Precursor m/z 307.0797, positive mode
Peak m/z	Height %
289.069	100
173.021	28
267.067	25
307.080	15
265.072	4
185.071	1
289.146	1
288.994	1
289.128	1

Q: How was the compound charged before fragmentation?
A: [M+H]+
Q: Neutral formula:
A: C14H9F3N4O
Q: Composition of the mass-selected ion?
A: C14H10F3N4O+
Q: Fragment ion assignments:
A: 289.069 C14H8F3N4+, 267.067 C14H8FN4O+, 173.021 C8H4F3O+
Q: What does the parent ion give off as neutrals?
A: H2O (water) to 289.069
Q: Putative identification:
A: N-{[1,2,4]TRIAZOLO[1,5-A]PYRIDIN-8-YL}-2-(TRIFLUOROMETHYL)BENZAMIDE
Q: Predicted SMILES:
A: O=C(Nc1cccn2ncnc12)c1ccccc1C(F)(F)F
Q: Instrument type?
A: Orbitrap ID-X
Q: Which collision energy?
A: NCE 30
